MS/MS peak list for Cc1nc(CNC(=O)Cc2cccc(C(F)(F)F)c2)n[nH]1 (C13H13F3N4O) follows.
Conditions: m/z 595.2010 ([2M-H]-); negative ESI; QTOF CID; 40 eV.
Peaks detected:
"Mass","Relative","ion"
"111.0678","1.00","C4H7N4-"
"137.0462","0.09","C5H5N4O-"
"185.0224","0.58","C9H4F3O-"
